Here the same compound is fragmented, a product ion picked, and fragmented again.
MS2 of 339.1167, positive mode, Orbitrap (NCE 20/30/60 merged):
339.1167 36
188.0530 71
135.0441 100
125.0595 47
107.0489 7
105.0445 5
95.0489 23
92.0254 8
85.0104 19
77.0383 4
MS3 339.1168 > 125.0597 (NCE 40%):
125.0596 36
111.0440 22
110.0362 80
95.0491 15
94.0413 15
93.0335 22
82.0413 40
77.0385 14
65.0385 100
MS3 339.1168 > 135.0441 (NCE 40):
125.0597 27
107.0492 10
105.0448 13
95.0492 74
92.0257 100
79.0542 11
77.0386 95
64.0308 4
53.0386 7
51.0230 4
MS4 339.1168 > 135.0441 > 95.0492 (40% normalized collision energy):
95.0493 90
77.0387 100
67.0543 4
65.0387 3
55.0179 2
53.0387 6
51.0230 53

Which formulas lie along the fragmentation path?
C19H19N2O2S+ -(C11H12N2S)-> C8H7O2+ -(C2O)-> C6H7O+
Adduct: [M+H]+
Formula: C19H18N2O2S
Class: Benzenoids > Benzene and substituted derivatives
Smiles: COc1cccc(C(=O)NCCc2csc(-c3ccccc3)n2)c1
Name: 3-methoxy-N-[2-(2-phenyl-1,3-thiazol-4-yl)ethyl]benzamide
